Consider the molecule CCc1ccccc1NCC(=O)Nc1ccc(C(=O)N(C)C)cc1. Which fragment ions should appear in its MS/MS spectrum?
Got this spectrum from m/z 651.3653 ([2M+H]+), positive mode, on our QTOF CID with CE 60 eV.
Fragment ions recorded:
picco 119.073 int. 9
picco 120.045 int. 30
picco 134.097 int. 100
picco 165.103 int. 77
CCS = 255.8
